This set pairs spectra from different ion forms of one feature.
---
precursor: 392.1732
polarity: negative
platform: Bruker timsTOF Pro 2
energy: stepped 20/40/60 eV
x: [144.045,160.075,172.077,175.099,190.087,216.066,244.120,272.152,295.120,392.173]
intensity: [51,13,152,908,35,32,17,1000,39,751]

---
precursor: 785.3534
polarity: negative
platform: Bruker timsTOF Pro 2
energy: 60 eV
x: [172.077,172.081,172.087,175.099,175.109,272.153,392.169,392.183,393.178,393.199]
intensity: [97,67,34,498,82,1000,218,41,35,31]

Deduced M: 393.1805 from 392.1732 as [M-H]-; 393.1803 from 785.3534 as [2M-H]-.
{"formula": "C21H23N5O3", "fragments": "from the [M-H]- precursor, 272.152 C14H18N5O-, 190.087 C11H12NO2-, 175.099 C9H11N4-, 172.077 C11H10NO-, 144.045 C9H6NO-", "smiles": "CC(C)c1nnc2ccc(NC(=O)C3CCCN3C(=O)c3ccccc3O)cn12"}
